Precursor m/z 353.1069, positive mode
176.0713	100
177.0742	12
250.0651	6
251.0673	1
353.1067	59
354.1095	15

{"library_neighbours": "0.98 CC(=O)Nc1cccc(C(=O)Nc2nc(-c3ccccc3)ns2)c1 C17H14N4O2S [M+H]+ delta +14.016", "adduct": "[M+H]+", "formula": "C18H16N4O2S", "fragments": "176.0713 C10H10NO2+", "smiles": "C(C)(=O)Nc1cc(C(=O)Nc2nc(-c3ccccc3)ns2)ccc1C", "name": "3-acetamido-4-methyl-N-(3-phenyl-1,2,4-thiadiazol-5-yl)benzamide", "instrument": "Bruker timsTOF Pro 2", "collision_energy": "20 eV", "ccs": "188.0"}
